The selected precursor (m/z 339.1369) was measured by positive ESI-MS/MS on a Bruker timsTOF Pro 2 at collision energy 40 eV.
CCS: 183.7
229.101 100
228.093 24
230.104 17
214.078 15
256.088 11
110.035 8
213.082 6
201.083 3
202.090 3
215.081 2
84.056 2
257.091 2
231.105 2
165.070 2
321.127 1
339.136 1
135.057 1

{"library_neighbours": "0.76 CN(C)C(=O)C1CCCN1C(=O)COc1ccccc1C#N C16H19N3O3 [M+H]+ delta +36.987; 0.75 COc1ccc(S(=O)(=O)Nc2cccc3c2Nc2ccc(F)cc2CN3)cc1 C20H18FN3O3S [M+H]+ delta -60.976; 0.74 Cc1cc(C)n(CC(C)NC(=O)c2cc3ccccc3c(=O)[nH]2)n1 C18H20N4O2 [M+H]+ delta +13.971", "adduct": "[M+H]+", "formula": "C17H15FN6O", "precursor_ion": "C17H16FN6O+", "fragments": "256.088 C14H11FN3O+, 228.093 C13H11FN3+, 214.078 C12H9FN3+, 213.082 C13H10FN2+, 110.035 C4H4N3O+", "groups": "amide; benzene ring; aryl fluoride", "smiles": "Cn1cnc(C(=O)N2CCc3nnc(-c4ccc(F)cc4)cc3C2)n1"}
